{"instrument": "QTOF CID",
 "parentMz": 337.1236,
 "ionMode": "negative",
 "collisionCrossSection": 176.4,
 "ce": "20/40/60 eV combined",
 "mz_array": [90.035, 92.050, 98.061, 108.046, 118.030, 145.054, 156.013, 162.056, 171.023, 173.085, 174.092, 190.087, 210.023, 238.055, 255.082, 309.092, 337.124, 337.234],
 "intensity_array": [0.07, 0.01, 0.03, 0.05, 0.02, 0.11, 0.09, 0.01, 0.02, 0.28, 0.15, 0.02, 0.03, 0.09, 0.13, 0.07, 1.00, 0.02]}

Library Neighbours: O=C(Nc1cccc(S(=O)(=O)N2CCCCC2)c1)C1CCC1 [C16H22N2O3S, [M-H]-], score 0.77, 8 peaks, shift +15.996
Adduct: [M-H]-
Neutral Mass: 338.1300
Formula: C16H22N2O4S
Rdbe: 7
Smiles: O=C(Nc1cccc(S(=O)(=O)N2CCCC(O)C2)c1)C1CCC1
Name: N-{3-[(3-hydroxypiperidin-1-yl)sulfonyl]phenyl}cyclobutanecarboxamide
